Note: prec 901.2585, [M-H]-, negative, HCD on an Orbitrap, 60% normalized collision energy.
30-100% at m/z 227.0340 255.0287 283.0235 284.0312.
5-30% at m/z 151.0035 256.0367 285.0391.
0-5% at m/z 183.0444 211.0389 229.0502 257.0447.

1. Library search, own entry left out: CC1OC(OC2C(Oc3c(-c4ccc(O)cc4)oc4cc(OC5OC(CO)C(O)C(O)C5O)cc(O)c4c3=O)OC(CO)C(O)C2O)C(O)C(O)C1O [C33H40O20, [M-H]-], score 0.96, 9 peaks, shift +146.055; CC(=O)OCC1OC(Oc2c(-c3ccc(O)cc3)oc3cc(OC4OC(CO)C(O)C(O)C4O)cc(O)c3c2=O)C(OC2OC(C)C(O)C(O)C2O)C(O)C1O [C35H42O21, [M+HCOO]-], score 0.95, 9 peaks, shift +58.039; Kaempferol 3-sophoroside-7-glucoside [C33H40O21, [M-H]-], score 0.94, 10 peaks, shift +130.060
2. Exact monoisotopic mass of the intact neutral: 902.2692
3. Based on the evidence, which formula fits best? C39H50O24
4. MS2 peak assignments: 151.0035 C7H3O4-
5. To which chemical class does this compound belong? Phenylpropanoids and polyketides > Flavonoids > Flavonoid glycosides
6. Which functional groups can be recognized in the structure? phenol, alcohol, glycoside, benzene ring
7. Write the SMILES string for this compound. CC1OC(OCC2OC(Oc3c(-c4ccc(O)cc4)oc4cc(OC5OC(CO)C(O)C(O)C5OC5OC(C)C(O)C(O)C5O)cc(O)c4c3=O)C(O)C(O)C2O)C(O)C(O)C1O
